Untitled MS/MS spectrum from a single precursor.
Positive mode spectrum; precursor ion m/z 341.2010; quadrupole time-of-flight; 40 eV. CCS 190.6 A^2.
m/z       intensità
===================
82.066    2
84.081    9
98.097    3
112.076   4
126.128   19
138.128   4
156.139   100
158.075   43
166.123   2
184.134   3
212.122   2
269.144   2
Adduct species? [M+H]+
What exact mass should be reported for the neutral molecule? 340.1933
Best-fit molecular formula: C16H28N4O2S
Rings/DBs: 5
Detected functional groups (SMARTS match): amide, tertiary amine, morpholine
What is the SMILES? CC1(C)CN(CC(=O)Nc2nnc(C(C)(C)C)s2)CC(C)(C)O1
